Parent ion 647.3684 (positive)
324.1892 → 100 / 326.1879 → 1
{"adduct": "[2M+H]+", "formula": "C14H24F3N3O2", "precursor_ion": "C28H49F6N6O4+", "fragments": "324.1892 C14H25F3N3O2+", "instrument": "Bruker timsTOF Pro 2", "collision_energy": "20 eV", "ccs": "242.1"}
